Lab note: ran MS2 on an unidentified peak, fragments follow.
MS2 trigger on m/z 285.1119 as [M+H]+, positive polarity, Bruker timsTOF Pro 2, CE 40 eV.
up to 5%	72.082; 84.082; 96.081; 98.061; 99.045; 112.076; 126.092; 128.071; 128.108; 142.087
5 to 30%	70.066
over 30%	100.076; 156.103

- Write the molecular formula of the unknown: C12H17ClN4O2
- Which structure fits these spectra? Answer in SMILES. Clc1cnc(NCC23COCCN2CCOC3)nc1
